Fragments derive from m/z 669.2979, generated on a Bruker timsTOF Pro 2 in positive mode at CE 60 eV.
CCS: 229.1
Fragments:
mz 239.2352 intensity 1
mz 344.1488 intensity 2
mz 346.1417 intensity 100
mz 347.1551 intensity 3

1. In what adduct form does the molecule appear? [2M+Na]+
2. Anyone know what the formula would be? C17H22FNO4
